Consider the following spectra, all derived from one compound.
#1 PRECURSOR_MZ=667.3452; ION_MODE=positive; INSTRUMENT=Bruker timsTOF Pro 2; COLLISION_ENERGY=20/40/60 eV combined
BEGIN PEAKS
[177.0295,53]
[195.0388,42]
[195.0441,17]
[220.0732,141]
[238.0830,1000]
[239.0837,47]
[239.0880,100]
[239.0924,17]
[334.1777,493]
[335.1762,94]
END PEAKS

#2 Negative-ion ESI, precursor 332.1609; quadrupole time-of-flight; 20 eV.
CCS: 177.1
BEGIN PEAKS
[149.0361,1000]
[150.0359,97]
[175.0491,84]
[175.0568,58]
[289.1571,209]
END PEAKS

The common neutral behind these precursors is 333.1690 from 667.3452 as [2M+H]+, 333.1682 from 332.1609 as [M-H]-.
Q: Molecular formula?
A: C17H23N3O4
Q: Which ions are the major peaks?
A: from the [2M+H]+ precursor, 334.1777 C17H24N3O4+; 238.0830 C10H12N3O4+; 220.0732 C10H10N3O3+; 177.0295 C8H5N2O3+
Q: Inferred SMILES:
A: CC1CCCCC1OCCNC(=O)Cn1c(=O)oc2cccnc21
Q: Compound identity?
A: N-{2-[(2-methylcyclohexyl)oxy]ethyl}-2-{2-oxo-2H,3H-[1,3]oxazolo[4,5-b]pyridin-3-yl}acetamide
